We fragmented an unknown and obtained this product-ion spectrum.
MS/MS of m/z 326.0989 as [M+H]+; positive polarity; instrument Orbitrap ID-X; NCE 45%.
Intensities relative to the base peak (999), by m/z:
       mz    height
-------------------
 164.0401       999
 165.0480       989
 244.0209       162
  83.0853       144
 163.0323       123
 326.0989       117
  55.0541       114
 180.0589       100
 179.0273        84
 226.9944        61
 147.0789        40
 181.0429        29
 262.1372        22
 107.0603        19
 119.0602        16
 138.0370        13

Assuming [M+H]+, subtracting the adduct gives 326.0989 - 1.0073 = 325.0916 Da for the neutral.
We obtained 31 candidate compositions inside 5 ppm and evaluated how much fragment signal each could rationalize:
C11H15ClF3N5O -0.3 ppm, 95%
C14H19N3O2S2 -0.8 ppm, 100%
C12H13F2N7S -1.5 ppm, 95%
On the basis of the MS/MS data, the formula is C14H19N3O2S2 (-0.8 ppm; 7 rings and double bonds).
Major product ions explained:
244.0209 C8H10N3O2S2+, loss of C6H10
226.9944 C8H7N2O2S2+, loss of C6H13N
165.0480 C8H9N2S+, loss of C6H11NO2S
164.0401 C8H8N2S+, loss of C6H12NO2S
163.0323 C8H7N2S+, loss of C6H13NO2S
83.0853 C6H11+, loss of C8H9N3O2S2
55.0541 C4H7+, loss of C10H13N3O2S2
Substructure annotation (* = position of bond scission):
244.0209 *NS(=O)(=O)c1cc(-c2ccnn2C)cs1
226.9944 *S(=O)(=O)c1cc(-c2ccnn2C)cs1
165.0480 *c1cc(-c2ccnn2C)cs1
164.0401 *c1cc(-c2ccnn2C)cs1
Taken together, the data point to N-CYCLOHEXYL-4-(1-METHYL-1H-PYRAZOL-5-YL)THIOPHENE-2-SULFONAMIDE (C14H19N3O2S2; Cn1nccc1-c1csc(S(=O)(=O)NC2CCCCC2)c1).
